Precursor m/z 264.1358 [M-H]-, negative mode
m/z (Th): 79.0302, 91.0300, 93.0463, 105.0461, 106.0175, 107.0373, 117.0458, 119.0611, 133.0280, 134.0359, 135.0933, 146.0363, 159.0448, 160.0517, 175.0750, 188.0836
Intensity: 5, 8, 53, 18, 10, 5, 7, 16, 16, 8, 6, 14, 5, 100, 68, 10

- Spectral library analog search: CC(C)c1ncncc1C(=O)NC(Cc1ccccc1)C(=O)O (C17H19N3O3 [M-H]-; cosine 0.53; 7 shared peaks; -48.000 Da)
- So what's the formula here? C13H19N3O3
- Main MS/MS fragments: 160.0517 C8H6N3O-; 146.0363 C7H4N3O-; 119.0611 C7H7N2-; 106.0175 C5H2N2O-; 105.0461 C6H5N2-
- Give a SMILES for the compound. CCCN(CC(=O)O)C(=O)c1cncnc1C(C)C
- Which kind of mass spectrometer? Bruker timsTOF Pro 2
- Which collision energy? 60 eV
- CCS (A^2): 163.4
